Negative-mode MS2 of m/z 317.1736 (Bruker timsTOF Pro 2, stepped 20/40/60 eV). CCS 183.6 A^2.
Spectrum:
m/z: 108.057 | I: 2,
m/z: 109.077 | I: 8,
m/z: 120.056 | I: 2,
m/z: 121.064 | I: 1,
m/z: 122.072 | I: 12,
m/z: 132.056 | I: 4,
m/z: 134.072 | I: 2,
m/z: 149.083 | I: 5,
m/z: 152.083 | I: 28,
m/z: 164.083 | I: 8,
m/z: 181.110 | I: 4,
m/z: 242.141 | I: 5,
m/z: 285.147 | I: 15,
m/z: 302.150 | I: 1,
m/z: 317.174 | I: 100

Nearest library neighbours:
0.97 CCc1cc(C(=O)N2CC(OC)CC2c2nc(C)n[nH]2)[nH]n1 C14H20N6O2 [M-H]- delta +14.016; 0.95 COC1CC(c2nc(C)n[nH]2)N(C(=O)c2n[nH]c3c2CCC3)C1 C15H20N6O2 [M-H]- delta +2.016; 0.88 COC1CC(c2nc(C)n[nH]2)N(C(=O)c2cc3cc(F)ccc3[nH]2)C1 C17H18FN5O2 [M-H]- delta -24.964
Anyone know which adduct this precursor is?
[M-H]-
What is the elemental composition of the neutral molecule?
C15H22N6O2
Precursor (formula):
C15H21N6O2-
Peak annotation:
285.147 C14H17N6O-; 164.083 C8H10N3O-; 152.083 C7H10N3O-; 122.072 C6H8N3-; 109.077 C6H9N2-
SMILES:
Cc1n[nH]c(C2CC(OC)CN2C(=O)c2cc(C(C)C)[nH]n2)n1
